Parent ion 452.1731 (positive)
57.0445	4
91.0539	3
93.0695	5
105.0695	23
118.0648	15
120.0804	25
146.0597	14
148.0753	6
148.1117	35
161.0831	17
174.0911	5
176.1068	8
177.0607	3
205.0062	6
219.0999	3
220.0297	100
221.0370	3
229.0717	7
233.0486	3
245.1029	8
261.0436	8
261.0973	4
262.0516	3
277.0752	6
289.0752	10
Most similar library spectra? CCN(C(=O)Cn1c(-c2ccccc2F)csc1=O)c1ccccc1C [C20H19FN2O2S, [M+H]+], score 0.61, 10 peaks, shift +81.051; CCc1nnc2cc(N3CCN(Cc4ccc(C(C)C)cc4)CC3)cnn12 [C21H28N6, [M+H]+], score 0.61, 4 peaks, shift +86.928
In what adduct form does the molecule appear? [M+H]+
Candidate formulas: C23H30FNO3S2 (+1.6 ppm), C13H31FN5O7PS (-1.7 ppm), C23H25N5O3S (-4.4 ppm); 106 CHNOPSFCl formulas within 5 ppm
Top-ranked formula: C23H25N5O3S
Notes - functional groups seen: amide; methoxy; thioether; benzene ring; pyrimidine
2D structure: c1(SCC(=O)N(CC)c2cccc(C)c2)nc2cc(OC)c(OC)cc2c2nc(C)nn12
MS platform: Orbitrap ID-X
Energy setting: NCE 60
